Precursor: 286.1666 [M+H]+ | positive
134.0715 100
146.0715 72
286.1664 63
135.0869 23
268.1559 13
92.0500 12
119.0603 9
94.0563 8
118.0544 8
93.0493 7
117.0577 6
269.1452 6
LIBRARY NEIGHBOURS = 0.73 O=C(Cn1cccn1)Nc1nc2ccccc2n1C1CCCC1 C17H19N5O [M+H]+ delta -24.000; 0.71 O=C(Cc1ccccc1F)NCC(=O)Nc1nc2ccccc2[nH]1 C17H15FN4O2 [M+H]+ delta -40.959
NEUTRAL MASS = 285.1590
CANDIDATE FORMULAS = C15H19N5O (+1.3 ppm), C13H24N3O2P (-4.5 ppm), C14H23NO5 (+6.0 ppm), C12H25F2NO2S (+6.7 ppm); 15 CHNOPSFCl formulas within 10 ppm
FORMULA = C15H19N5O
FRAGMENTS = 268.1559 C15H18N5+, 146.0715 C8H8N3+, 134.0715 C7H8N3+, 119.0603 C7H7N2+, 118.0544 C7H6N2+, 117.0577 C8H7N+, 92.0500 C6H6N+
NEUTRAL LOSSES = H2O (water) to 268.1559
GROUPS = amide, primary amine, pyridine, pyrrolidine, pyrazole
SMILES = Cc1nn(CC(=O)N2CC3CCC3(N)C2)c2ncccc12
NAME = rac-1-[(1R,5S)-1-amino-3-azabicyclo[3.2.0]heptan-3-yl]-2-{3-methyl-1H-pyrazolo[3,4-b]pyridin-1-yl}ethan-1-one
INSTRUMENT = Bruker timsTOF Pro 2
COLLISION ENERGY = stepped 20/40/60 eV
CCS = 169.5
